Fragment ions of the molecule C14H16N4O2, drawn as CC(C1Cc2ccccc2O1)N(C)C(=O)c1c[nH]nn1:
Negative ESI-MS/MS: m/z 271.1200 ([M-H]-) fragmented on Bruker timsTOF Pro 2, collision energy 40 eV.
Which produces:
intense (above 30% of base peak): [125.0463]
moderate (5-30%): [68.0259	106.0424	176.1079]
faint (below 5%): [80.0508	97.0409	98.0368	157.0522]
